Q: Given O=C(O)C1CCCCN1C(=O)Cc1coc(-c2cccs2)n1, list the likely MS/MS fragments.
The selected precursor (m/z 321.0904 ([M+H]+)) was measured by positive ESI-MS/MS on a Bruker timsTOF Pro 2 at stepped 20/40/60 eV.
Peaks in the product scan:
275.086  999;
84.081  717;
109.011  613;
321.091  401;
130.087  226;
303.081  200;
164.017  148;
110.990  141;
136.022  117;
192.012  61;
110.061  30
CCS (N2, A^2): 171.7
